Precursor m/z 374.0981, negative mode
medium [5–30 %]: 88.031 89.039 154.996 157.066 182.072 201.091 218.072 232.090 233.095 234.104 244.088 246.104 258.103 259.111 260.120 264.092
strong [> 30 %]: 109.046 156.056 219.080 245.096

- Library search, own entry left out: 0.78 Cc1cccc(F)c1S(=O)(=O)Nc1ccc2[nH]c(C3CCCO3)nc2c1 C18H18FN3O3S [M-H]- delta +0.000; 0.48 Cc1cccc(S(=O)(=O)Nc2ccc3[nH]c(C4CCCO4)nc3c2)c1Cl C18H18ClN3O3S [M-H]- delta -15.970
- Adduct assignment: [M-H]-
- Chemical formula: C18H18FN3O3S
- Key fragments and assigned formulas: 182.072 C11H8N3-; 156.056 C9H6N3-; 109.046 C7H6F-; 89.039 C7H5-
- Contained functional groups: aniline nitrogen, sulfonamide, benzene ring, imidazole, aryl fluoride
- Assigned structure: Cc1cccc(S(=O)(=O)Nc2ccc3[nH]c(C4CCCO4)nc3c2)c1F
- Instrument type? Bruker timsTOF Pro 2
- Energy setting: 60 eV
- CCS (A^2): 190.1
